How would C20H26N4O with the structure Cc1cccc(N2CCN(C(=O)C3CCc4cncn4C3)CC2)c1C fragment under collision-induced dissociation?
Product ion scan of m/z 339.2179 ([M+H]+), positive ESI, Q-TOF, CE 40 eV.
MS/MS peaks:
data = {
    121.0769: 20,
    132.0816: 4,
    146.0962: 4,
    148.1127: 12,
    149.0718: 13,
    160.1126: 25,
    188.1316: 12,
    191.1558: 13,
    203.1552: 39,
    217.1339: 18,
    218.1330: 4,
    339.2190: 100
}
Ion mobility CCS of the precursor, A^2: 193.2
